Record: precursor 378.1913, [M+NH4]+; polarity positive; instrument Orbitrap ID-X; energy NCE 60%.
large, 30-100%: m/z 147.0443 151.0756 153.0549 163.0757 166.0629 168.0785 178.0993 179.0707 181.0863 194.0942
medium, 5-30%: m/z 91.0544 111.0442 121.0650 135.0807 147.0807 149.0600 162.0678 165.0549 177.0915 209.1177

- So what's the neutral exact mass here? 360.1573
- Assignment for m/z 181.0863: C10H13O3+
- What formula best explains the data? C20H24O6
- Molecular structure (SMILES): c1(OC)cc(C=O)ccc1OC(C)Cc1cc(OC)c(OC)c(OC)c1
